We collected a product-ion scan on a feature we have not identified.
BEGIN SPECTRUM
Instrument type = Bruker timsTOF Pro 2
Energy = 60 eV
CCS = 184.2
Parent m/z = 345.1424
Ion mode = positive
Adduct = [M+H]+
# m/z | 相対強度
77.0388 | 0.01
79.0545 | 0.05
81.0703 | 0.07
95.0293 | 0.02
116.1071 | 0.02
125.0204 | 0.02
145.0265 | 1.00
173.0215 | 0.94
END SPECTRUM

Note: [M+H]+ assumed; M = 345.1424 - 1.0073 = 344.1351 Da.
Considering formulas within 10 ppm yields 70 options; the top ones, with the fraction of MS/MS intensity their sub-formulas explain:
C16H19F3N2O3 +1.0 ppm, 100%
C11H17FN8O4 -1.6 ppm, 100%
C12H18F2N8S +2.3 ppm, 100%
C19H18F2N2O2 +4.3 ppm, 100%
Product-ion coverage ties C16H19F3N2O3 with C11H17FN8O4; formula assigned as C16H19F3N2O3 (+1.0 ppm, RDBE 7).
The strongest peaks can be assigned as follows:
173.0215 C8H4F3O+, loss of C8H16N2O2
145.0265 C7H4F3+, loss of C9H16N2O3
81.0703 C6H9+, loss of C10H11F3N2O3
79.0545 C6H7+, loss of C10H13F3N2O3
This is N-[2-(oxolan-2-yl)ethyl]-2-{[4-(trifluoromethyl)phenyl]formamido}acetamide (C16H19F3N2O3): O=C(CNC(=O)c1ccc(C(F)(F)F)cc1)NCCC1CCCO1
